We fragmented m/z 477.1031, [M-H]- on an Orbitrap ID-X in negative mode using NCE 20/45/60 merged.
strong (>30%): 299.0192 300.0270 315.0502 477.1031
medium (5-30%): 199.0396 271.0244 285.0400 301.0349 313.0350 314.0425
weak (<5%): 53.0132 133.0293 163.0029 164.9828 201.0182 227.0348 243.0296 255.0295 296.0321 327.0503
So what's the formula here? C22H22O12. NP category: Shikimates and Phenylpropanoids / Flavonoids. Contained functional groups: phenol, alcohol, methoxy, glycoside, benzene ring. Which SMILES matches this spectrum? COc1c(OC2OC(CO)C(O)C(O)C2O)cc2oc(-c3ccc(O)c(O)c3)cc(=O)c2c1O. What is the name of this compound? Nepitrin. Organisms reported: Salvia rosmarinus, Pentanema britannicum, Salvia officinalis and others.
